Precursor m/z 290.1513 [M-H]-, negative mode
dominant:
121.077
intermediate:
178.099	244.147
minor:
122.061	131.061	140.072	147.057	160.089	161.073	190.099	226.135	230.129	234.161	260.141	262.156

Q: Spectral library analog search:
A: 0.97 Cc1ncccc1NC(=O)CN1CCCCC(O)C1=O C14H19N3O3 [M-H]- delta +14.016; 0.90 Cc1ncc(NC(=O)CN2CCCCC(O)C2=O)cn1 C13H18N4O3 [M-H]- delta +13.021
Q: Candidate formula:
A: C15H21N3O3
Q: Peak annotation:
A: 244.147 C14H18N3O-; 178.099 C9H12N3O-; 121.077 C7H9N2-
Q: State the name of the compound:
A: N-(2,6-dimethylpyridin-3-yl)-2-(3-hydroxy-2-oxoazepan-1-yl)acetamide
Q: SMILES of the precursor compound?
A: C1CCN(CC(=O)Nc2ccc(C)nc2C)C(=O)C(O)C1
Q: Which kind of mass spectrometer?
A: Bruker timsTOF Pro 2
Q: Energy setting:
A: 40 eV
Q: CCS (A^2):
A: 173.8
